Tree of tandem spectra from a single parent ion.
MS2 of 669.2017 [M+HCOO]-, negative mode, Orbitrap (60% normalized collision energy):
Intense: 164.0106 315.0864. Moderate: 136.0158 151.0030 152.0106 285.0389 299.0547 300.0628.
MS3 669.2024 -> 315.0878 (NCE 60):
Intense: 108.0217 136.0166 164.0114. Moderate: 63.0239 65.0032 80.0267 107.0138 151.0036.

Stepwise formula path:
C30H37O17- -(C13H22O11)-> C17H15O6-
Neutral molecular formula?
C29H36O15
Molecule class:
Flavonoids
Give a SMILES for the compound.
COc1ccc(C2CC(=O)c3c(O)cc(OC4OC(COC5OC(C)C(O)C(O)C5O)C(O)C(O)C4O)cc3O2)cc1OC
Structure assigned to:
Methyl hesperidin
